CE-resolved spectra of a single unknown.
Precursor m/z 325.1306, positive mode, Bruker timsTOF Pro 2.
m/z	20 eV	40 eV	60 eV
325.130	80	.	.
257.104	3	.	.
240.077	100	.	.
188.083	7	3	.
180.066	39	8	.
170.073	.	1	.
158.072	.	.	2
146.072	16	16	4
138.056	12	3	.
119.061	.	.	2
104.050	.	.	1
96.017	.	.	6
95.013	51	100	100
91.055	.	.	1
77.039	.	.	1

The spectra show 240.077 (C13H10N3O2+) as the strongest signal at low energy, with 95.013 (C5H3O2+) taking its place at high energy.
ADDUCT: [M+H]+
FRAGMENTS: 240.077 C13H10N3O2+; 180.066 C9H10NO3+; 146.072 C8H8N3+; 138.056 C7H8NO2+; 95.013 C5H3O2+
FORMULA: C17H16N4O3
SMILES: O=C(c1ccco1)N1CCOCC1c1ncnn1-c1ccccc1
